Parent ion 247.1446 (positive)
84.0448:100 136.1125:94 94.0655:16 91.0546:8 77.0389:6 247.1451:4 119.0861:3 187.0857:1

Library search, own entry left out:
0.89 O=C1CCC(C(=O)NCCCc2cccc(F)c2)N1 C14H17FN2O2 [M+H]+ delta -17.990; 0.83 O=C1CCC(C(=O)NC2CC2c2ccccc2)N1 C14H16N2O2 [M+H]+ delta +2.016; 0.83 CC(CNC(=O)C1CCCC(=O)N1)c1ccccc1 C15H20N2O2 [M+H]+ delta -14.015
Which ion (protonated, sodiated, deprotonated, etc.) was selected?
[M+H]+
MolecularFormula:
C14H18N2O2
What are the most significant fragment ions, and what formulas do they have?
136.1125 C9H14N+; 94.0655 C6H8N+; 91.0546 C7H7+; 84.0448 C4H6NO+; 77.0389 C6H5+
Any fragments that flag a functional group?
91.0546 = benzyl/tropylium, 77.0389 = phenyl
Connectivity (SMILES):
CC(C)c1cccc(NC(=O)C2CCC(=O)N2)c1
Annotated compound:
5-oxo-N-[3-(propan-2-yl)phenyl]pyrrolidine-2-carboxamide
Instrument:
Bruker timsTOF Pro 2
CE:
stepped 20/40/60 eV
CCS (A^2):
165.9
